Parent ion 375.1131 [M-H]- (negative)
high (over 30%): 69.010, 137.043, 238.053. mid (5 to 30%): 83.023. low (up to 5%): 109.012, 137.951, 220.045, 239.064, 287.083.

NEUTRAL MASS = 376.1205
FORMULA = C17H20N4O4S
SMILES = O=C(NCC(=O)N1CCOCC1c1ncon1)c1cc2c(s1)CCCC2
NAME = N-{2-[3-(1,2,4-oxadiazol-3-yl)morpholin-4-yl]-2-oxoethyl}-4,5,6,7-tetrahydro-1-benzothiophene-2-carboxamide
INSTRUMENT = Bruker timsTOF Pro 2
COLLISION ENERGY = 40 eV
CCS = 193.8
